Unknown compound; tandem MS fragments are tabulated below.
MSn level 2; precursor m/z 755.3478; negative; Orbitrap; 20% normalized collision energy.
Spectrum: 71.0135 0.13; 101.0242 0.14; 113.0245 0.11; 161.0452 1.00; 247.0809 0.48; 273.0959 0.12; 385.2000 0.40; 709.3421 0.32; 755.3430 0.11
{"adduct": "[M+HCOO]-", "formula": "C36H54O14", "smiles": "COC1CC(OC2CCC3(C=O)C4CCC5(C)C(C6=CC(=O)OC6)CCC5(O)C4CCC3(O)C2)OC(C)C1OC1OC(CO)C(O)C(O)C1O", "name": "Strophanthin K"}
